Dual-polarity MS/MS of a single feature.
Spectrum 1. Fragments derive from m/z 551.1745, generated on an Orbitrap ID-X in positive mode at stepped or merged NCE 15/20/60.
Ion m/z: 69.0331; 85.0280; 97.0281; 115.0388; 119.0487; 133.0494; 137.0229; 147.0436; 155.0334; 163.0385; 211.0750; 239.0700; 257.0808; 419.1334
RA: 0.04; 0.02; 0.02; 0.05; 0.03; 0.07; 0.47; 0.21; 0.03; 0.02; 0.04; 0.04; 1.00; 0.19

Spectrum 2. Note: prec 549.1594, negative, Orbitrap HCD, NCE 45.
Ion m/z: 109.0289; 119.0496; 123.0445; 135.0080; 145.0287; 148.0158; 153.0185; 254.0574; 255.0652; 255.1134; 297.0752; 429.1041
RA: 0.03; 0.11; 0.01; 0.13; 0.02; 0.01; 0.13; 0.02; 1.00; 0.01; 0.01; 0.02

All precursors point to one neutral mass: 550.1672 from 551.1745 as [M+H]+, 550.1667 from 549.1594 as [M-H]-.
{"formula": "C26H30O13", "fragments": "from the [M+H]+ precursor, 419.1334 C21H23O9+, 257.0808 C15H13O4+, 147.0436 C9H7O2+, 137.0229 C7H5O3+, 133.0494 C5H9O4+", "class": "Flavonoids", "smiles": "O=C(C=Cc1ccc(O)cc1)c1ccc(OC2OC(CO)C(O)C(O)C2OC2OCC(O)(CO)C2O)cc1O", "name": "Licraside"}
